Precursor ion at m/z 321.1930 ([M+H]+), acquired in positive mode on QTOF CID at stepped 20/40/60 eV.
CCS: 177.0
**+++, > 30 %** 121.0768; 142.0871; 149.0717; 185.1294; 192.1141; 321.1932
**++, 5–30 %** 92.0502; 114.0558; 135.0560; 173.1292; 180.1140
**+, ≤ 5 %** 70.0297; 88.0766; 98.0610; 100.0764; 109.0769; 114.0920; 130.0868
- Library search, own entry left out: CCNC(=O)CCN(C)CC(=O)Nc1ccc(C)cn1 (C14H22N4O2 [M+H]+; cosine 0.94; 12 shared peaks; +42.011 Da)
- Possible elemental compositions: C14H29N2O4P (-2.4 ppm), C16H24N4O3 (+2.8 ppm), C13H28N4O3S (-7.8 ppm); 19 CHNOPSFCl formulas within 10 ppm
- Assigned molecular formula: C16H24N4O3
- Which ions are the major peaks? 192.1141 C10H14N3O+; 185.1294 C9H17N2O2+; 149.0717 C8H9N2O+; 142.0871 C7H12NO2+; 121.0768 C7H9N2+
- Groups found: amide; tertiary amine; pyridine; morpholine
- Compound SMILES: Cc1cccc(NC(=O)CN(C)CCC(=O)N2CCOCC2)n1
